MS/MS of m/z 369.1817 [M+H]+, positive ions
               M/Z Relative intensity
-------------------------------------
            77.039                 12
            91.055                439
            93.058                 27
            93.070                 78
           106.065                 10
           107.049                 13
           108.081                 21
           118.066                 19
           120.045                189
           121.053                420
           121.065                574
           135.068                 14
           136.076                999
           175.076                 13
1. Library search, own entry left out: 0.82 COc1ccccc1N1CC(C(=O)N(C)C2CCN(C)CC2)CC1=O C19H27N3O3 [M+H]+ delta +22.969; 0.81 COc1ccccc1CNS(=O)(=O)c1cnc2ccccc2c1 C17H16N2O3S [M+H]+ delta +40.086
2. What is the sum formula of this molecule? C21H24N2O4
3. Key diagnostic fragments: 91.055 = benzyl/tropylium
4. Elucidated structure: COc1ccccc1CN(C)C(=O)C1CC(=O)N(c2ccccc2OC)C1
5. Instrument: Bruker timsTOF Pro 2
6. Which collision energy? 40 eV
7. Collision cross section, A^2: 186.2
